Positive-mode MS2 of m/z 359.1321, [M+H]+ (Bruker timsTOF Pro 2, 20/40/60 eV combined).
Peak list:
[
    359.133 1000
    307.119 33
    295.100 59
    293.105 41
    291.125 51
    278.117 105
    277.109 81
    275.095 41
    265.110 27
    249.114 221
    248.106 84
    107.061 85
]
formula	C18H16F2N4O2
smiles	COc1cc(C=Cc2nccc(-c3cnn(C)c3)n2)ccc1OC(F)F
name	2-{2-[4-(difluoromethoxy)-3-methoxyphenyl]ethenyl}-4-(1-methyl-1H-pyrazol-4-yl)pyrimidine
